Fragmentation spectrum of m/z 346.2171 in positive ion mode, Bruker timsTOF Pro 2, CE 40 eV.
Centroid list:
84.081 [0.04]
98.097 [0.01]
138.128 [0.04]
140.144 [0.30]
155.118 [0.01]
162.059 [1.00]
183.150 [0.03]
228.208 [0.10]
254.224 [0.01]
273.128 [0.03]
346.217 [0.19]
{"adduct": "[M+H]+", "formula": "C16H31N3O3S", "smiles": "CC(C)CN1CCC(NC(=O)CN(C)C2CCS(=O)(=O)C2)CC1"}
